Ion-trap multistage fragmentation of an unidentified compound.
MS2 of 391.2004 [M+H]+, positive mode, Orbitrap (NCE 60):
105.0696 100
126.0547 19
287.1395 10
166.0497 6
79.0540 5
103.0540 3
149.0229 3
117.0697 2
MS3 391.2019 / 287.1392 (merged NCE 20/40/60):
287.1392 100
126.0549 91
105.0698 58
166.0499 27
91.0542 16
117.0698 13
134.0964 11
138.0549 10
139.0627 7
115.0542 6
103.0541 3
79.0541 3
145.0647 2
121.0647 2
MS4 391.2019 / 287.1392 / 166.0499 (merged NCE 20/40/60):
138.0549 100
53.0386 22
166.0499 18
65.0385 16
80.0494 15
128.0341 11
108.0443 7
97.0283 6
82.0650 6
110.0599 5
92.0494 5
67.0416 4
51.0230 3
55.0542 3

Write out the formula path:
C24H27N2O3+, minus C8H8 gives C16H19N2O3+, minus C8H11N gives C8H8NO3+
1. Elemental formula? C24H26N2O3
2. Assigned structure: C(CNC(=O)Cn1cc(OCc2ccc(C)cc2)c(=O)cc1C)c1ccccc1
